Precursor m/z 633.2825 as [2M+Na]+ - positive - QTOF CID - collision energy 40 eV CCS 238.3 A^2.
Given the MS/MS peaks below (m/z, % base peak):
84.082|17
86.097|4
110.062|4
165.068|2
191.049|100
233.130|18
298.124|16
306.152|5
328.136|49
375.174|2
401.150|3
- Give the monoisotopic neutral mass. 305.1449
- From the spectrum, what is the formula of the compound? C17H23NO2S
- Key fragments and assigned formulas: 298.124 C16H21NNaOS+; 110.062 C6H8NO+; 86.097 C5H12N+; 84.082 C5H10N+
- Double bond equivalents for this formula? 7
- Report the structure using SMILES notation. O=C(CC1OCCc2ccsc21)NCC1CCCC2CC12
- Any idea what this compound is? N-({bicyclo[4.1.0]heptan-2-yl}methyl)-2-{4H,5H,7H-thieno[2,3-c]pyran-7-yl}acetamide
